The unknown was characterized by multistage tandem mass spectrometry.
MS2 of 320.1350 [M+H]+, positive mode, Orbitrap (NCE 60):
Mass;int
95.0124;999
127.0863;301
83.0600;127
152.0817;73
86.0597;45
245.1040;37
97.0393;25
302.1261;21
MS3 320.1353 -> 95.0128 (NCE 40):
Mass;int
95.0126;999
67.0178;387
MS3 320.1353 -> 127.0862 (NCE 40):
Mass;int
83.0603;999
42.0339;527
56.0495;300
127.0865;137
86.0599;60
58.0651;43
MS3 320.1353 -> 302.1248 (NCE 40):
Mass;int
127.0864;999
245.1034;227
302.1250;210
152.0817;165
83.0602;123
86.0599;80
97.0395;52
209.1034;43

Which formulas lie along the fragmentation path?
C14H18N5O4+ -(C9H15N5O2)-> C5H3O2+
C14H18N5O4+ -(H2O)-> C14H16N5O3+
1. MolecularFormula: C14H17N5O4
2. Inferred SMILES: COc1nc(CNC(=O)c2ccoc2)nc(N2CCOCC2)n1
